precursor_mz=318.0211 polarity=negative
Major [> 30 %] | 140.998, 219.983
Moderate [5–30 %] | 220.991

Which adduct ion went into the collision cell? [M-H]-. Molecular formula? C12H14ClNO5S. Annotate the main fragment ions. 219.983 C7H7ClNO3S-. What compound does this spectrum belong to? 3-(5-chloro-2-methoxybenzenesulfonamido)cyclobutane-1-carboxylic acid. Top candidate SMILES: COc1ccc(Cl)cc1S(=O)(=O)NC1CC(C(=O)O)C1. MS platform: Bruker timsTOF Pro 2. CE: 40 eV. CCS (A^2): 173.5.
